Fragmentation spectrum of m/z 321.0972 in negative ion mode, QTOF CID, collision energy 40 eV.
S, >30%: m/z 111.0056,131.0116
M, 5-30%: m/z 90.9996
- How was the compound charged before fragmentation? [M-H]-
- What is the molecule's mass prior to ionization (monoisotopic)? 322.1041
- Formula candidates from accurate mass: C10H19N4O6P (+0.8 ppm), C15H13F3N4O (+1.0 ppm), C16H22Cl2F2 (-6.8 ppm), C8H18F3N4O4P (+8.4 ppm); 66 CHNOPSFCl formulas within 10 ppm
- Empirical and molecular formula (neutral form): C15H13F3N4O
- Fragment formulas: 131.0116 C6H2F3-; 111.0056 C6HF2-
- Neutral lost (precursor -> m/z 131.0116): C9H10N4O
- SMILES: c1(N2CCCC2)ncncc1NC(=O)c1cc(F)c(F)cc1F
